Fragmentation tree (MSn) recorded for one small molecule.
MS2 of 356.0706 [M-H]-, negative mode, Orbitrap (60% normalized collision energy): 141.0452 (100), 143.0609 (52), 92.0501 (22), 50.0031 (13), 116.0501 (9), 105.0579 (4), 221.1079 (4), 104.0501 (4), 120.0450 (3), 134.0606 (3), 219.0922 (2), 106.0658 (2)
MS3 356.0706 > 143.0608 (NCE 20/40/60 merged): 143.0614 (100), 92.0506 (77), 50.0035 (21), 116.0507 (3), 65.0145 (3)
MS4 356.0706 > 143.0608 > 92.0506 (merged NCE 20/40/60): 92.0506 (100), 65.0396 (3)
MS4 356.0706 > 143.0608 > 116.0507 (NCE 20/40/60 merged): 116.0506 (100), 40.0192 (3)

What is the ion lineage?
C17H14N3O4S- -(C8H7NO4S)-> C9H7N2- -(C3HN)-> C6H6N-
C17H14N3O4S- -(C8H7NO4S)-> C9H7N2- -(CHN)-> C8H6N-
FORMULA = C17H15N3O4S
SMILES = Cc1cc(NS(=O)(=O)c2cnn(-c3ccccc3)c2)cc(C(=O)O)c1
